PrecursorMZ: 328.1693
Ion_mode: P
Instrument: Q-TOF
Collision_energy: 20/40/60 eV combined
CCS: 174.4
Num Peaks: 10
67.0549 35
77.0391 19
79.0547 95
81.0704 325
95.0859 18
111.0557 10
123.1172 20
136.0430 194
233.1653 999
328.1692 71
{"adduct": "[M+H]+", "formula": "C15H25N3O3S", "smiles": "C(c1nc(C(C)(C)NS(C)(=O)=O)no1)(C1CCC1)C1CCC1", "name": "N-{2-[5-(dicyclobutylmethyl)-1,2,4-oxadiazol-3-yl]propan-2-yl}methanesulfonamide"}
